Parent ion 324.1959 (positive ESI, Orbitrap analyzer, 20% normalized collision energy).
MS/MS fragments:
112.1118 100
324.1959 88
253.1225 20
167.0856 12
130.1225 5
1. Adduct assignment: [M+H]+
2. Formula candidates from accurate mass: C12H27FN5O2P (-0.1 ppm), C21H25NO2 (+0.3 ppm), C11H23F2N7O2 (+1.5 ppm), C14H25N7S (-1.8 ppm), C15H31Cl2N3 (-2.7 ppm); 11 CHNOPSFCl formulas within 5 ppm
3. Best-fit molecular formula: C21H25NO2
4. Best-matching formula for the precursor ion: C21H26NO2+
5. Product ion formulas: 253.1225 C17H17O2+, 167.0856 C13H11+, 130.1225 C7H16NO+, 112.1118 C7H14N+
6. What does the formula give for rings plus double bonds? 10
7. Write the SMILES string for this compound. C(C(=O)OC(C)CN1CCCC1)(c1ccccc1)c1ccccc1
8. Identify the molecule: 1-pyrrolidin-1-ylpropan-2-yl 2,2-diphenylacetate
